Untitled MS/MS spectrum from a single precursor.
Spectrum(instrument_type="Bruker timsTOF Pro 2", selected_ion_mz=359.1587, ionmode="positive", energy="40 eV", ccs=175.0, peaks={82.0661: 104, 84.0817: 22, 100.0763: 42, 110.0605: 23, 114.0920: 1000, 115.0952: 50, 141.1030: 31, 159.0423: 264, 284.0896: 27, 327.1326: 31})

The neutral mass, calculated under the [M+H]+ assumption, is 359.1587 - 1.0073 = 358.1514 Da.
formula_candidates=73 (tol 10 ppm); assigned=C17H21F3N2O3; error=+2.8 ppm; rdbe=7
Fragment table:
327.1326 C16H18F3N2O2+, loss of methanol (CH4O)
159.0423 C8H6F3+, loss of C9H16N2O3
141.1030 C7H13N2O+, loss of C10H9F3O2
114.0920 C6H12NO+, loss of C11H10F3NO2
100.0763 C5H10NO+, loss of C12H12F3NO2
82.0661 C5H8N+, loss of C12H14F3NO3
Substructure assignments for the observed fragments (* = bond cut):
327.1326 *CC1(C(=O)NC)CCCN1C(=O)Cc1ccccc1C(F)(F)F
159.0423 *Cc1ccccc1C(F)(F)F
141.1030 *CC1(C(=O)NC)CCCN1*
114.0920 *N1CCCC1(*)COC
Conclusion: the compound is CNC(=O)C1(COC)CCCN1C(=O)Cc1ccccc1C(F)(F)F, formula C17H21F3N2O3.
